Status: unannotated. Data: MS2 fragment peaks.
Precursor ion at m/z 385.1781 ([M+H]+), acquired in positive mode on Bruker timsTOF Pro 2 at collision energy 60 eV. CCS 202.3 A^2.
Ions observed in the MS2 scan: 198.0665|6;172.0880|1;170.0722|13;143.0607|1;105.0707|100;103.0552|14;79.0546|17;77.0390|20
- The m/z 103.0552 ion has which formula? C8H7+
- Peaks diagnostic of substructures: 77.0390 = phenyl
- Which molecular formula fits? C22H20N6O
- Index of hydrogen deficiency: 16
- Propose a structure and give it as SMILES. Cc1ccccc1Cn1ccc(NC(=O)c2ccc(Nc3ncccn3)cc2)n1
- Structure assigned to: N-{1-[(2-methylphenyl)methyl]-1H-pyrazol-3-yl}-4-[(pyrimidin-2-yl)amino]benzamide
